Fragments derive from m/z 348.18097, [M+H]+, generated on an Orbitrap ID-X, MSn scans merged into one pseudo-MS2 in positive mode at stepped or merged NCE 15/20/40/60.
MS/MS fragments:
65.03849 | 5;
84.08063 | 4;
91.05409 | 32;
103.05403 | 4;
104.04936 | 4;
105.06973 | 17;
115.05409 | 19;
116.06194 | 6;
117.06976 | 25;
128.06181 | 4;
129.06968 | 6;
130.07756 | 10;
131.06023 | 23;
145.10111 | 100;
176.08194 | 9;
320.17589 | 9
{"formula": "C20H21N5O", "groups": "amide; benzene ring", "smiles": "CC1(c2ccccc2)CC(NC(=O)Cc2ccc(-n3cnnn3)cc2)C1"}
